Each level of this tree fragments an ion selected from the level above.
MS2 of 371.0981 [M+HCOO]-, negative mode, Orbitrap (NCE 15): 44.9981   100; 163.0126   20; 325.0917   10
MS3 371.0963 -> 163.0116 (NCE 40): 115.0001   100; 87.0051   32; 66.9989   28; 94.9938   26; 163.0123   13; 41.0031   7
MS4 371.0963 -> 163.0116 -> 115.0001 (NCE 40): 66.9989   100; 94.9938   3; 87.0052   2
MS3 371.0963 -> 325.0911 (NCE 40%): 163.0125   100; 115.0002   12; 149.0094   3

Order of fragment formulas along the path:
C15H14F3N4O4- -(CH2O2)-> C14H12F3N4O2-
FORMULA	C14H13F3N4O2
SMILES	O=C(Cc1cccnc1)NCCn1nc(C(F)(F)F)ccc1=O
